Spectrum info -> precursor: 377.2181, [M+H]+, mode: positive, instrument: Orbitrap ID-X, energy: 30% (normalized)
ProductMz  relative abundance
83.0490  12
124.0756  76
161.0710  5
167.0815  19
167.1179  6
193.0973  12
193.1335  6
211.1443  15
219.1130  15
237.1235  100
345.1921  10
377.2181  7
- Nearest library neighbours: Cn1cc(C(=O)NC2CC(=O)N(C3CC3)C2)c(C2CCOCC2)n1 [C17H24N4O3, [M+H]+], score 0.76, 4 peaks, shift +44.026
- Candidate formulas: C19H28N4O4 (-0.6 ppm), C16H32ClF3N2O2 (+1.0 ppm), C19H34ClFN2S (-1.9 ppm), C21H35Cl2F (+2.2 ppm); 24 CHNOPSFCl formulas within 5 ppm
- Neutral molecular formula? C19H28N4O4
- Assign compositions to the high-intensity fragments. 345.1921 C18H25N4O3+; 237.1235 C12H17N2O3+; 219.1130 C12H15N2O2+; 211.1443 C11H19N2O2+; 193.0973 C10H13N2O2+; 167.0815 C8H11N2O2+; 124.0756 C7H10NO+; 83.0490 C5H7O+
- Which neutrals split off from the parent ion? CH4O (methanol) to 345.1921
- Best-matching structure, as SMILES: COCCn1nc2c(c1C(=O)NCCc1nc(C)oc1C)CC(C)OC2C
